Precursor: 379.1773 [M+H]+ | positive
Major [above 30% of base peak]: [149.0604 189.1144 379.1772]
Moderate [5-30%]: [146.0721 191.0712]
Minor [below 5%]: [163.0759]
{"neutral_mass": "378.1692", "formula": "C21H22N4O3", "fragments": "191.0712 C11H11O3+, 189.1144 C10H13N4+, 149.0604 C9H9O2+, 146.0721 C8H8N3+", "smiles": "C(Cc1ccc2c(c1)OCCO2)C(=O)N1CCN(c2cc(C#N)ccn2)CC1", "name": "2-{4-[3-(2,3-dihydro-1,4-benzodioxin-6-yl)propanoyl]piperazin-1-yl}pyridine-4-carbonitrile", "instrument": "Bruker timsTOF Pro 2", "collision_energy": "20 eV", "ccs": "184.9"}
